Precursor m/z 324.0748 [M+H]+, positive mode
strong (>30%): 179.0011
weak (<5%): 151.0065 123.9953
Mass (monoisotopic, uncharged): 323.0673
Which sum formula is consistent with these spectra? C14H14ClN3O4
Top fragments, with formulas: 179.0011 C8H4ClN2O+; 151.0065 C7H4ClN2+
Name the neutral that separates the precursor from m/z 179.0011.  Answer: C6H11NO3
Structure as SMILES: O=C(c1cnn2cccc(Cl)c12)N1CCC(O)(C(=O)O)CC1
Compound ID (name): 1-{4-chloropyrazolo[1,5-a]pyridine-3-carbonyl}-4-hydroxypiperidine-4-carboxylic acid
MS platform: Bruker timsTOF Pro 2
Energy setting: 40 eV
Collision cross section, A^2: 169.4
